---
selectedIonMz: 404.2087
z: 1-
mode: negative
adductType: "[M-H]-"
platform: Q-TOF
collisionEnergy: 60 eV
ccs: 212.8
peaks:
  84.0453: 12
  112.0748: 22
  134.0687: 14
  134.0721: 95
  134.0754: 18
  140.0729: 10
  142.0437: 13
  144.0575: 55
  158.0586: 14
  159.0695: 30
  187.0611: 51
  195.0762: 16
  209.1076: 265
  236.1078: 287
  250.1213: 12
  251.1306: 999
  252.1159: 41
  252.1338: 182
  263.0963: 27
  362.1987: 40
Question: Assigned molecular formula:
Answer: C23H27N5O2
Question: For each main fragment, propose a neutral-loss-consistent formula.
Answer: 251.1306 C15H15N4-, 187.0611 C9H7N4O-, 144.0575 C8H6N3-
Question: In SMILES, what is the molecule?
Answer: CC(=O)N1CCC(C)(C(=O)Nc2ncnc3c2c(C)c(C)n3-c2cccc(C)c2)C1
